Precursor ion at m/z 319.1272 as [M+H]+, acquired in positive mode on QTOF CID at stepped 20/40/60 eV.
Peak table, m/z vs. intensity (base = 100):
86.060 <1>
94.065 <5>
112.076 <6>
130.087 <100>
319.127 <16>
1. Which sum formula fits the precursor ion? C14H18F3N2O3+
2. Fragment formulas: 130.087 C6H12NO2+, 112.076 C6H10NO+, 94.065 C6H8N+
3. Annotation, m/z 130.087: C6H12NO2+
4. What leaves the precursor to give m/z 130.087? C8H6F3NO
5. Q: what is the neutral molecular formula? C14H17F3N2O3
6. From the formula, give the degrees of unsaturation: 6
7. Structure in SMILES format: CC(C(=O)Nc1ccccc1C(F)(F)F)N1CC(O)C(O)C1
